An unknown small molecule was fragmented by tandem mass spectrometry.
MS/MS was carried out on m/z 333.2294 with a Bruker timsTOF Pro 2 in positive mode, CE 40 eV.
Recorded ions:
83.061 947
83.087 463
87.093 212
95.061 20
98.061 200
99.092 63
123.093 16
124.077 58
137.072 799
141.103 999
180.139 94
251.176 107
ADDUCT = [M+H]+
NEUTRAL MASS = 332.2212
FORMULA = C18H28N4O2
RDBE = 7
GROUPS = amide; piperazine; pyrazole
SMILES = n1(CCC(=O)N2CCN(C(=O)C3CCCCC3)CC2)cc(C)cn1
